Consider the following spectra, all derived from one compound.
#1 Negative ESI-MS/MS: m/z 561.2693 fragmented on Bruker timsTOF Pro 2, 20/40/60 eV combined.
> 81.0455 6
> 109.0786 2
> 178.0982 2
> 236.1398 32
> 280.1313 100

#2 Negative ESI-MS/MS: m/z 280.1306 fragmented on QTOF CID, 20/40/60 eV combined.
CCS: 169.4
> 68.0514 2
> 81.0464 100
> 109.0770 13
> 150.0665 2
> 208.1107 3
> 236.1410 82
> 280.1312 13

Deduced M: 281.1383 from 561.2693 as [2M-H]-, 281.1379 from 280.1306 as [M-H]-.
Q: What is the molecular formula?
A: C13H19N3O4
Q: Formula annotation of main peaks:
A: from the [M-H]- precursor, 236.1410 C12H18N3O2-; 109.0770 C6H9N2-; 81.0464 C4H5N2-
Q: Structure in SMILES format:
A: CCn1nc(C)cc1C(=O)N1CCOCC1CC(=O)O
Q: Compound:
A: 2-[4-(1-ethyl-3-methyl-1H-pyrazole-5-carbonyl)morpholin-3-yl]acetic acid
